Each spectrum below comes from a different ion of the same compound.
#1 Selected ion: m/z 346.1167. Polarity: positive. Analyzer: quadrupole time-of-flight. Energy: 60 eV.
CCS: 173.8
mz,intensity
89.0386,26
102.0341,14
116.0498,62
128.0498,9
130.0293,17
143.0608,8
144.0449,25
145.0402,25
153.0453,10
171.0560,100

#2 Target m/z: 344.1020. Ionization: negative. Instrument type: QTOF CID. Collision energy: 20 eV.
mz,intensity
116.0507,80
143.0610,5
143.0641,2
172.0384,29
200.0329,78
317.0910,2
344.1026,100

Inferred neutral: 345.1094 from 346.1167 as [M+H]+; 345.1093 from 344.1020 as [M-H]-
Question: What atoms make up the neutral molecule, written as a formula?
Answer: C18H14F3N3O
Question: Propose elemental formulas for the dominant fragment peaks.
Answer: from the [M+H]+ precursor, 171.0560 C10H7N2O+; 130.0293 C8H4NO+; 116.0498 C8H6N+; 102.0341 C7H4N+; 89.0386 C7H5+
Question: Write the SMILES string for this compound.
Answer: O=C(NCc1cccc(C(F)(F)F)c1)c1ccccc1-n1cccn1
Question: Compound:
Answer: 2-(1H-pyrazol-1-yl)-N-{[3-(trifluoromethyl)phenyl]methyl}benzamide
